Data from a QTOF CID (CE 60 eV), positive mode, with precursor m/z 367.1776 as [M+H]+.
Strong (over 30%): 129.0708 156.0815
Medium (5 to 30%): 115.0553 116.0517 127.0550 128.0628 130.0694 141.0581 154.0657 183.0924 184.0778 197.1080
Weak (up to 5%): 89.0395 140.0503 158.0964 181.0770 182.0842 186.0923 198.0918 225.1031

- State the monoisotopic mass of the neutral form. 366.1692
- Calculated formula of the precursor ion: C20H23N4O3+
- Key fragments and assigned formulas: 156.0815 C11H10N+; 154.0657 C11H8N+; 141.0581 C10H7N+
- m/z 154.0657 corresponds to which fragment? C11H8N+
- Which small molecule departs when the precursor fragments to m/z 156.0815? C9H13N3O3
- Predicted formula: C20H22N4O3
- double_bond_equivalents: 12
- Anyone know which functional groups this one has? amide; methoxy; benzene ring; pyridine; pyrrolidine
- Please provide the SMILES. COC1CC(c2nnc(C)o2)N(C(=O)c2cc3cc(C)ccc3nc2C)C1
